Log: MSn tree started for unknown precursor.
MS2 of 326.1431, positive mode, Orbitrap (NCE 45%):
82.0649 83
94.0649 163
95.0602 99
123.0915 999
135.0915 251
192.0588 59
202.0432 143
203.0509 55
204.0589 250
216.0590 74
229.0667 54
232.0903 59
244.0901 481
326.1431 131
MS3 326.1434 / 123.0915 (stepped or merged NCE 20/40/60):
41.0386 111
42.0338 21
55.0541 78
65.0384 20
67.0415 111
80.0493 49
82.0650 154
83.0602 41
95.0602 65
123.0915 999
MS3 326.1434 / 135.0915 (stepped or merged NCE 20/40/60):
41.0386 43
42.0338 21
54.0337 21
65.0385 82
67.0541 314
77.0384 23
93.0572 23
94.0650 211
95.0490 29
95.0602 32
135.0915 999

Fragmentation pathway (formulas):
C17H20N5S+, minus C10H9N3S gives C7H11N2+
C17H20N5S+, minus C9H9N3S gives C8H11N2+
1. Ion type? [M+H]+
2. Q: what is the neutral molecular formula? C17H19N5S
3. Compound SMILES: c1cnc(C)n1CC1CN(c2ncnc3sc4c(c23)CCC4)C1
